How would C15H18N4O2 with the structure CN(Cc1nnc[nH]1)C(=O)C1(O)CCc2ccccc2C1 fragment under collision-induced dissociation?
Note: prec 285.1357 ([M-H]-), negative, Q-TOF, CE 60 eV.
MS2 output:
68.0255 [7];
81.0340 [100];
93.0209 [4];
111.0680 [22];
127.0549 [64];
128.0626 [17];
129.0711 [83];
184.0774 [22]
